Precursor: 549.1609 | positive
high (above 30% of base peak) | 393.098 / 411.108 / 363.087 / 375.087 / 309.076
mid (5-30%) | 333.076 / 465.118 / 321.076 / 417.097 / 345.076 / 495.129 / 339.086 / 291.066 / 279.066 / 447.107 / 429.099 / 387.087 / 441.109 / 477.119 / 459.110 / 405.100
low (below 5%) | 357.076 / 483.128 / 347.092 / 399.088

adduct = [M+H]+
neutral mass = 548.1530
formula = C26H28O13
fragments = 465.118 C25H21O9+, 411.108 C22H19O8+, 393.098 C22H17O7+, 375.087 C22H15O6+, 363.087 C21H15O6+, 333.076 C20H13O5+, 321.076 C19H13O5+, 309.076 C18H13O5+
np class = Shikimates and Phenylpropanoids > Flavonoids > Flavones
groups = phenol, alcohol, benzene ring
name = Chrysin 6-C-glucoside 8-C-arabinoside
smiles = O=c1cc(-c2ccccc2)oc2c(C3OCC(O)C(O)C3O)c(O)c(C3OC(CO)C(O)C(O)C3O)c(O)c12
reported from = Scutellaria baicalensis
instrument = Orbitrap ID-X
collision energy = NCE 30
